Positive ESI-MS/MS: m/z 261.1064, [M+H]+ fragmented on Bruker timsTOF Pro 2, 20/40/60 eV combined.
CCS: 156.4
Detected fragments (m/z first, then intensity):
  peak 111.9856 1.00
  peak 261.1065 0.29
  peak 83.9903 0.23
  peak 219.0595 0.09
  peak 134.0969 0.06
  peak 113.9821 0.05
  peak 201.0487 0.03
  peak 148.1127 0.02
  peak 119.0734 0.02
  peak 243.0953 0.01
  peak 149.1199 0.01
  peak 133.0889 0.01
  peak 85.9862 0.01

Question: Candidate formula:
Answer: C14H16N2OS
Question: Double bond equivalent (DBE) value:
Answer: 8
Question: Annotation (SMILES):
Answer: CC(C)c1ccc(N(C)C(=O)c2cscn2)cc1
